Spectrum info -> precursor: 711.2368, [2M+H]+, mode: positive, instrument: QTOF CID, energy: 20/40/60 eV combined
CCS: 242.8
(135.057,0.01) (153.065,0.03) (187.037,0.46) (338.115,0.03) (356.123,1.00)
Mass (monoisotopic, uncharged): 355.1144
Predicted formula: C16H16F3N3O3
Functional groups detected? amide; benzene ring; pyrazole; trifluoromethyl
Canonical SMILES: c1cc(C(F)(F)F)cc(C)c1C(=O)NC1COCC1Oc1cn[nH]c1
Which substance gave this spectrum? 2-methyl-N-[(3S,4S)-4-(1H-pyrazol-4-yloxy)oxolan-3-yl]-4-(trifluoromethyl)benzamide
